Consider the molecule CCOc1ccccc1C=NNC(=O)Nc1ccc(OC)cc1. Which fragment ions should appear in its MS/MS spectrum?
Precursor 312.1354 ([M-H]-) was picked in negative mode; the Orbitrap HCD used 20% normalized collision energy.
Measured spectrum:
{"ions": {"163.0868": 1.00,"117.0452": 0.87,"106.0417": 0.07,"43.0184": 0.05}}
